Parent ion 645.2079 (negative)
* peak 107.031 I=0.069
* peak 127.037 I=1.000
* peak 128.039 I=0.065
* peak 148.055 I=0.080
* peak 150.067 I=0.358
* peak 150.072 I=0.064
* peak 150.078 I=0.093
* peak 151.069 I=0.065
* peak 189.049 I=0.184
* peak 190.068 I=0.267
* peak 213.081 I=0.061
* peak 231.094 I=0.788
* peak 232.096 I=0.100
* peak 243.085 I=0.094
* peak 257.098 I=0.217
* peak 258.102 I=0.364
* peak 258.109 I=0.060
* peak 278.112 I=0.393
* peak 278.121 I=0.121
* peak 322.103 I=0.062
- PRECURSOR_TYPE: [2M-H]-
- Neutral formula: C15H15F2N3O3
- Elemental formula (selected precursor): C30H29F4N6O6-
- Formula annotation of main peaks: 150.067 C7H8N3O-
- Which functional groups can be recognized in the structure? carboxylic acid, amide, benzene ring, pyrazole, aryl fluoride
- Tentative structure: Cc1cc(F)c(C(=O)Nc2cnn(C(C)(C)C(=O)O)c2)cc1F
- Which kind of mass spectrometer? Bruker timsTOF Pro 2
- Collision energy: 60 eV
- CCS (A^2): 246.4
